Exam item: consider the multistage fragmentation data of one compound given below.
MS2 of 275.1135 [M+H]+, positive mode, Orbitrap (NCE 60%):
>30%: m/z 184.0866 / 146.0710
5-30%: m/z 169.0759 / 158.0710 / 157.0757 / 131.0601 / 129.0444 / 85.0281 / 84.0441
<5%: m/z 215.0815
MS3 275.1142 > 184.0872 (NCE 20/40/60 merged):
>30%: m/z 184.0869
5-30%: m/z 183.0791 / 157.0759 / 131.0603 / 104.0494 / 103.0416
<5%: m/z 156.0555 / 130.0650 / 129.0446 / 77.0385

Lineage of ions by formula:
C13H15N4O3+ -(C2H5NO3)-> C11H10N3+
FORMULA: C13H14N4O3
SMILES: c1nc(NC(CCC(N)=O)C(=O)O)c2ccccc2n1
